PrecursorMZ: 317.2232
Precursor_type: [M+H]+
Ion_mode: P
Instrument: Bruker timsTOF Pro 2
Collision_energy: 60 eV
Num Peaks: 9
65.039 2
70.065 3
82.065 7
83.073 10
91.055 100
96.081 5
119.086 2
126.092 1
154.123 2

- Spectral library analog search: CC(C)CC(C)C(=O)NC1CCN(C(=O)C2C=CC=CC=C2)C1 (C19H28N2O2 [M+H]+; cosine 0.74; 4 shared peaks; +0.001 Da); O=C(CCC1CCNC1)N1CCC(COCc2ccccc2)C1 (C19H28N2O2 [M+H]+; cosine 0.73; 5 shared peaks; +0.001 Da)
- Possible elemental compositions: C12H28N8S (+0.5 ppm), C19H28N2O2 (+2.7 ppm), C16H32N2O2S (-8.0 ppm); 12 CHNOPSFCl formulas within 10 ppm
- MolecularFormula: C19H28N2O2
- Which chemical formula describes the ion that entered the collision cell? C19H29N2O2+
- Label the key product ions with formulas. 91.055 C7H7+; 83.073 C5H9N+; 82.065 C5H8N+
- Fingerprint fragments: 91.055 = benzyl/tropylium
- Please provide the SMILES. c1cccc(C(CC)C(=O)NC2CCN(C3CCOC3)CC2)c1
